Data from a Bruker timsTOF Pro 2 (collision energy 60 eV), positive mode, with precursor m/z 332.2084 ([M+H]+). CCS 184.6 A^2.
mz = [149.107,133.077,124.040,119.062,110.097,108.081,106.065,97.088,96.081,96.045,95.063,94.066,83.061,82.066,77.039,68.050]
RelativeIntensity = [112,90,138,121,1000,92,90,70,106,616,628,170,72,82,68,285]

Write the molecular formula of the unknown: C17H25N5O2. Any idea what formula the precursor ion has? C17H26N5O2+. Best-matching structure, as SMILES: Cc1nc(C)c(C(=O)NCC2CCCN(C)C2c2ccnn2C)o1.
